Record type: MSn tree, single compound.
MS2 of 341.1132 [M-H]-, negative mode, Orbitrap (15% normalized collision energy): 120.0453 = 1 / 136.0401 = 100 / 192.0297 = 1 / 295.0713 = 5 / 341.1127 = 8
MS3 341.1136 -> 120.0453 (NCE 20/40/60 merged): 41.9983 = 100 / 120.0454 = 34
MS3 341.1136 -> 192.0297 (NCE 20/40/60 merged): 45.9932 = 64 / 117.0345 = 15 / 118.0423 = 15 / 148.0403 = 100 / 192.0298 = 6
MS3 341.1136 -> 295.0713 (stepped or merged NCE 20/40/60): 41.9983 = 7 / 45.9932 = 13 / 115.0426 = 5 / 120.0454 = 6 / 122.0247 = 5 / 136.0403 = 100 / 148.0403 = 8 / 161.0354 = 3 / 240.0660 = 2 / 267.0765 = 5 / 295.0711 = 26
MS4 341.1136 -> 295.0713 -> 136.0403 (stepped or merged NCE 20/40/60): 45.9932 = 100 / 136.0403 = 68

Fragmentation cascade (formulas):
C18H17N2O5- -(C11H11NO4)-> C7H6NO-
C18H17N2O5- -(C9H11NO)-> C9H6NO4-
C18H17N2O5- -(C2H6O)-> C16H11N2O4- -(C9H5NO2)-> C7H6NO2-
1. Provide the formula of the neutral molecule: C18H18N2O5
2. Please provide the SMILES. CCOC(=O)C(Cc1ccc([N+](=O)[O-])cc1)NC(=O)c1ccccc1
